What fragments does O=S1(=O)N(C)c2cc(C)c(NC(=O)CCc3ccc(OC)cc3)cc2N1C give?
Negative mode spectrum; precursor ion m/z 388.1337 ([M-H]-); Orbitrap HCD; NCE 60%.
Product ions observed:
41.998	8	CNO-
61.988	6
119.050	100	C8H7O-
128.083	5
145.064	13
146.072	22
147.080	9
160.087	11	C9H10N3-
162.103	45	C9H12N3-
172.051	12
290.130	13	C18H16N3O-
308.140	77	C18H18N3O2-
324.173	5
